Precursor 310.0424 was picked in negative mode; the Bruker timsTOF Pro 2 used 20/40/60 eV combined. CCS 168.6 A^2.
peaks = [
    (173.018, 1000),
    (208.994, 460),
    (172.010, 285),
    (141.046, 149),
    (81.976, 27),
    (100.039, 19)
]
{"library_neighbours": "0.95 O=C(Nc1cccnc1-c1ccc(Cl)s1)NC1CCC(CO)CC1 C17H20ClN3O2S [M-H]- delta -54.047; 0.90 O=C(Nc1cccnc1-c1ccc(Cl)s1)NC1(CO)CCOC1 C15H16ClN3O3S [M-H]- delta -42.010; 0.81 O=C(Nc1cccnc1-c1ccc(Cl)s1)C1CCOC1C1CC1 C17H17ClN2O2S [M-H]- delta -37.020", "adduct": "[M-H]-", "candidate_formulas": "C13H14ClN3O2S (+0.5 ppm), C10H9N5O7 (-1.7 ppm), C10H12ClF6NO (-4.8 ppm), C14H9N5O2S (+6.4 ppm); 69 CHNOPSFCl formulas within 10 ppm", "formula": "C13H14ClN3O2S", "fragments": "208.994 C9H6ClN2S-; 173.018 C9H5N2S-; 172.010 C9H4N2S-", "smiles": "CC(CO)NC(=O)Nc1cccnc1-c1ccc(Cl)s1"}
